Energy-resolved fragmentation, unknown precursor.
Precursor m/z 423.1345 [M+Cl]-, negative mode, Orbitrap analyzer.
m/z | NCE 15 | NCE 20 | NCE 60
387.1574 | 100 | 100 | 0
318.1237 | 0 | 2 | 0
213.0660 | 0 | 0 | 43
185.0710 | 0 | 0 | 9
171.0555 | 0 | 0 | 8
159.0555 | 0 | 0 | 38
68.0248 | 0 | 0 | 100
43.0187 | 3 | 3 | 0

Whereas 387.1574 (C21H19N6O2-) is the most intense fragment under gentle conditions, 68.0248 (C2H2N3-) prevails under harsh ones.
Q: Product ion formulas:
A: 387.1574 C21H19N6O2-; 68.0248 C2H2N3-
Q: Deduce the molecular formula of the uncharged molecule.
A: C21H20N6O2
Q: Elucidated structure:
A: O=C(CCCc1nc(=O)c2ccccc2[nH]1)Nc1ccc(Cn2cncn2)cc1
